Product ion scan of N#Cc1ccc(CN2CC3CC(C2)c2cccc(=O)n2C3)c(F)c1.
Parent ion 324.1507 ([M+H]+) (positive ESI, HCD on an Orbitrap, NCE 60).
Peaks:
1) 177.082:39
2) 147.068:10
3) 146.060:9
4) 134.040:100
5) 109.052:3
6) 82.065:3
